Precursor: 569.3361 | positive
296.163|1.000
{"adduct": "[2M+Na]+", "formula": "C17H23NO2", "fragments": "296.163 C17H23NNaO2+", "instrument": "Bruker timsTOF Pro 2", "collision_energy": "20 eV", "ccs": "248.2"}
